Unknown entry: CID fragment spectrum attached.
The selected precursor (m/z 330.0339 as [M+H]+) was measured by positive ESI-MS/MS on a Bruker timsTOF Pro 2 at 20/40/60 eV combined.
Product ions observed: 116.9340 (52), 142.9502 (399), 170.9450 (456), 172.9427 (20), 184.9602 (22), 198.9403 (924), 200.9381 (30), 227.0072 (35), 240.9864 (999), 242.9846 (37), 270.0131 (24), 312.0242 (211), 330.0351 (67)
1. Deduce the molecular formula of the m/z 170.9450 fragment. C6H4BrO+
2. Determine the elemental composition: C13H16BrNO4
3. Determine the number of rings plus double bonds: 6
4. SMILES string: CC(C)Oc1cc(Br)cc(C(=O)NCCC(=O)O)c1
